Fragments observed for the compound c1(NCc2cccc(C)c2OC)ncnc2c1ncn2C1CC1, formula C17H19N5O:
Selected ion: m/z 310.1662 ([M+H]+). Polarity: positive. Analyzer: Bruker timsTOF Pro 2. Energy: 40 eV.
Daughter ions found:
+++ (over 30%) at m/z 105.070.
++ (5 to 30%) at m/z 77.039 79.054 103.055 135.081.
+ (up to 5%) at m/z 188.093.
